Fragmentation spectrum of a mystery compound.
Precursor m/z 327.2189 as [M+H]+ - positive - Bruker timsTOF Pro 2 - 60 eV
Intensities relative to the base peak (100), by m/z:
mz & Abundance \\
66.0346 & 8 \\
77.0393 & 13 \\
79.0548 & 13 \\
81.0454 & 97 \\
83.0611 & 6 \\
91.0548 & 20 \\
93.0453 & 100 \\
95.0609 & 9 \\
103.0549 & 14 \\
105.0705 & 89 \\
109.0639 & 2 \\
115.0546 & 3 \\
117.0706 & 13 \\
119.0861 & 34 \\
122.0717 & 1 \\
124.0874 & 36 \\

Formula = C19H26N4O
Smiles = Cc1cccc(C(NC(=O)N(C)Cc2cnccn2)C(C)(C)C)c1
